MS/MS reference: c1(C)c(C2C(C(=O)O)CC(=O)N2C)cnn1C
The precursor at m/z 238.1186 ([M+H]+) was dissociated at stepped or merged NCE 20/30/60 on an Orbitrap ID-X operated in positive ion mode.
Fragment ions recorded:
5 to 30%: 97.076, 142.050, 192.113, 194.129, 220.108 | over 30%: 70.065, 135.091, 238.118
